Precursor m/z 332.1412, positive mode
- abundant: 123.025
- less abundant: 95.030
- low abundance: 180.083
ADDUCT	[M+H]+
CANDIDATE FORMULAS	C10H24ClFN5O2P (-0.3 ppm), C17H18FN3O3 (+2.1 ppm), C13H17N9S (+3.5 ppm); 54 CHNOPSFCl formulas within 10 ppm
FORMULA	C17H18FN3O3
GROUPS	amide; benzene ring; aryl fluoride
SMILES	O=C(Cc1ccon1)N1CCCN(C(=O)c2ccc(F)cc2)CC1
INSTRUMENT	Bruker timsTOF Pro 2
COLLISION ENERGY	40 eV
CCS	168.9
